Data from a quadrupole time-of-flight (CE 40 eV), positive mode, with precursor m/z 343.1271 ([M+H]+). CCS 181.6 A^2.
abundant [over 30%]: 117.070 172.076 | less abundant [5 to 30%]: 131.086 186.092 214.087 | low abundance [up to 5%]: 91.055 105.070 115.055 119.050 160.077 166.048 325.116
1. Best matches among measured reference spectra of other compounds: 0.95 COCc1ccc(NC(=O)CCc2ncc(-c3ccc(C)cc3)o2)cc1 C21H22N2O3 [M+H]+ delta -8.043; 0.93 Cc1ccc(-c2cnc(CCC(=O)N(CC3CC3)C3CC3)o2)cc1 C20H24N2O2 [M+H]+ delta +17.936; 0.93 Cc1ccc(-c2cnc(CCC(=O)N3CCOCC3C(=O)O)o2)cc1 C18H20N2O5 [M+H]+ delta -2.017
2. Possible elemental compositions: C13H27ClN2O2S2 (-1.2 ppm), C16H17F3N2O3 (+2.0 ppm), C12H21F6O2P (+4.3 ppm), C16H23ClN2O2S (+8.6 ppm); 78 CHNOPSFCl formulas within 10 ppm
3. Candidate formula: C16H17F3N2O3
4. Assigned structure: Cc1ccc(-c2cnc(CCC(=O)NCC(O)C(F)(F)F)o2)cc1
